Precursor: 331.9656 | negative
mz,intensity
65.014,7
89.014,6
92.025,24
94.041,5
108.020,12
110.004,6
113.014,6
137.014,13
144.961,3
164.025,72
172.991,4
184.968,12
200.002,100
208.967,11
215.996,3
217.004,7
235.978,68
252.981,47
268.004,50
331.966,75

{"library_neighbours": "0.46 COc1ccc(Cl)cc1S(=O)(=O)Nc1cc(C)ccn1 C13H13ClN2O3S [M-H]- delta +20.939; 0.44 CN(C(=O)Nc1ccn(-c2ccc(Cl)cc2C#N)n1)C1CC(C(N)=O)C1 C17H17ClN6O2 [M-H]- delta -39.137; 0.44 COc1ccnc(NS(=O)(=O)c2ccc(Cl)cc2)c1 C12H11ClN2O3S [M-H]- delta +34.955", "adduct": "[M-H]-", "candidate_formulas": "C11HF5N3O2P (+0.7 ppm), C9H7N3O7S2 (+1.0 ppm), C11H9Cl2N3O3S (-3.9 ppm), C8H12ClNO7S2 (-4.5 ppm), C9H2ClF2N5O5 (+4.9 ppm); 40 CHNOPSFCl formulas within 5 ppm", "formula": "C11H9Cl2N3O3S", "groups": "methoxy; sulfonamide; benzene ring; aryl chloride", "smiles": "COc1nccnc1NS(=O)(=O)c1cccc(Cl)c1Cl", "instrument": "Orbitrap ID-X, MSn scans merged into one pseudo-MS2", "collision_energy": "stepped or merged NCE 15/20/40/60"}
